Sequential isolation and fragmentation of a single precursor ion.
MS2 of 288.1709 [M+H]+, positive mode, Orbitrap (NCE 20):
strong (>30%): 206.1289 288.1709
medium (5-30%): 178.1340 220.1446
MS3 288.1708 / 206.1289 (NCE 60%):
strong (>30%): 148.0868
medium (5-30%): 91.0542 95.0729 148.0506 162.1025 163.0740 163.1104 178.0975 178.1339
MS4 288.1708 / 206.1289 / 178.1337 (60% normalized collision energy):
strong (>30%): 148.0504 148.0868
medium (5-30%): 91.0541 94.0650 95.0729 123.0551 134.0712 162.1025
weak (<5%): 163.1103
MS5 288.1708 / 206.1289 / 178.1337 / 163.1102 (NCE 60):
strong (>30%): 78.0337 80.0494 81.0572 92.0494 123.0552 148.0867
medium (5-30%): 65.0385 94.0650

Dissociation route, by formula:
C16H22N3O2+, minus C5H6O gives C11H16N3O+, minus CO gives C10H16N3+, minus CH3 gives C9H13N3+
1. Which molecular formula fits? C16H21N3O2
2. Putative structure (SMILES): n1c(C(C)(C)C)ccnc1N1CCOC(c2ccco2)C1
3. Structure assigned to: 4-(4-tert-butylpyrimidin-2-yl)-2-(furan-2-yl)morpholine
